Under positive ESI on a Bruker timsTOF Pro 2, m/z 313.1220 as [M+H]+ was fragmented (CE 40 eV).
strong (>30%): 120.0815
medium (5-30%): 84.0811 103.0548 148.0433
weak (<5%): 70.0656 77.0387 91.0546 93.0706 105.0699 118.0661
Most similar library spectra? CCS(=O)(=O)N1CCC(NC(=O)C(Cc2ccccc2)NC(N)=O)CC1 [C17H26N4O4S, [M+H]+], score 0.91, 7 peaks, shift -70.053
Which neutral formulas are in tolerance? C14H20N2O4S (+1.1 ppm), C17H16F4O (+3.2 ppm), C9H21ClN6O2S (+3.8 ppm); 51 CHNOPSFCl formulas within 10 ppm
Molecular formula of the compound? C14H20N2O4S
Annotate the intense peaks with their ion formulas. 120.0815 C8H10N+, 103.0548 C8H7+, 84.0811 C5H10N+
Informative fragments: 120.0815 = phenylalanine immonium; 91.0546 = benzyl/tropylium; 77.0387 = phenyl
Functional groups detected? carboxylic acid; sulfonamide; benzene ring; pyrrolidine
Any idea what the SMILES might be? CC1CCCN1S(=O)(=O)NC(Cc1ccccc1)C(=O)O
